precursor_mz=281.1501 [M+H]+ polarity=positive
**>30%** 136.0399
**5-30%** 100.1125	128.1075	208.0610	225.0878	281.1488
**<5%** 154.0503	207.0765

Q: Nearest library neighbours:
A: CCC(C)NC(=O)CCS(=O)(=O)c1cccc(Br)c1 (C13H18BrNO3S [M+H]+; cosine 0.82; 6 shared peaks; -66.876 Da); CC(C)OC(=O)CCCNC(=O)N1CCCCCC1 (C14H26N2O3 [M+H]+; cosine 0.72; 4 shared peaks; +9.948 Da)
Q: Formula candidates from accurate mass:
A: C14H20N2O4 (+1.8 ppm), C11H21FN2O5 (-2.2 ppm), C15H21FN2S (+6.7 ppm), C12H17FN6O (-7.0 ppm), C13H23F2O2P (+8.7 ppm); 18 CHNOPSFCl formulas within 10 ppm
Q: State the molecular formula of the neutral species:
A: C14H20N2O4
Q: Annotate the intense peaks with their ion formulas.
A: 225.0878 C10H13N2O4+, 136.0399 C7H6NO2+, 100.1125 C6H14N+
Q: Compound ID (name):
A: 1-(tert-butylcarbamoyl)ethyl 6-methyl-2-oxo-1,2-dihydropyridine-3-carboxylate
Q: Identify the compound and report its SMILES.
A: Cc1ccc(C(=O)OC(C)C(=O)NC(C)(C)C)c(=O)[nH]1
Q: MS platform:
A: Bruker timsTOF Pro 2
Q: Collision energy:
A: 20 eV
Q: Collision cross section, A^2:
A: 167.0
